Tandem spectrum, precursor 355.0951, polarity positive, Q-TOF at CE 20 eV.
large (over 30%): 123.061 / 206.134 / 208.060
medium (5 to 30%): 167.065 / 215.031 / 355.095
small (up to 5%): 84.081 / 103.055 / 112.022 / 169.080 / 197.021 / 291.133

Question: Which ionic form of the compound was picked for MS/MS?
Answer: [M+H]+
Question: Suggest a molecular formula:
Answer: C16H19FN2O2S2
Question: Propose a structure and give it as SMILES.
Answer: Cc1ccc(CS(=O)(=O)N2CCCCC2c2nccs2)cc1F
